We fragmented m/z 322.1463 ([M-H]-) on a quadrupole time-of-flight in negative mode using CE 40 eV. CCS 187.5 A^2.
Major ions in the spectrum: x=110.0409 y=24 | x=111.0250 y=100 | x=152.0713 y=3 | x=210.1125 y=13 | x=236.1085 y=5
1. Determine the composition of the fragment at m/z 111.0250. C6H4FO-
2. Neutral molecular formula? C17H22FNO4
3. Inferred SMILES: CC(C)(Oc1ccc(F)cc1)C(=O)NC1CCC(C(=O)O)CC1
